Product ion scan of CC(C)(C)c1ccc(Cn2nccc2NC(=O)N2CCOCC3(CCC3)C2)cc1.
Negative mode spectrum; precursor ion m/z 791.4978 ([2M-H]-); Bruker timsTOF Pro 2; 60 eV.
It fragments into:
mz,intensity
395.245,100
254.132,2
140.110,2
110.099,14
